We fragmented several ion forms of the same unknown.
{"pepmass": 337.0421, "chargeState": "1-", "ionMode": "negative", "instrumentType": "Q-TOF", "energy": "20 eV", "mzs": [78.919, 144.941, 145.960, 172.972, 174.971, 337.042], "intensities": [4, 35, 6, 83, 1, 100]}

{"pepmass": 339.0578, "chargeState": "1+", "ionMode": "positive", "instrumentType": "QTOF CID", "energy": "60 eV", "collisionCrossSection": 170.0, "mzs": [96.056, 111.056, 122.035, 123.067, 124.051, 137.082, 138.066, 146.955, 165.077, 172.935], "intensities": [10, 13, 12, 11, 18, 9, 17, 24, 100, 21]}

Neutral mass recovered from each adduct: 338.0494 from 337.0421 as [M-H]-, 338.0505 from 339.0578 as [M+H]+.
- Which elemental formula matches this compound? C12H15BrN6O
- Main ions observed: from the [M+H]+ precursor, 172.935 C4H2BrN2O+; 165.077 C7H9N4O+; 146.955 C3H4BrN2+; 138.066 C6H8N3O+; 124.051 C5H6N3O+
- Best-matching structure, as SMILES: CCn1ncc(Br)c1C(=O)Nc1cncnc1N(C)C
- Compound: 4-bromo-N-[4-(dimethylamino)pyrimidin-5-yl]-1-ethyl-1H-pyrazole-5-carboxamide
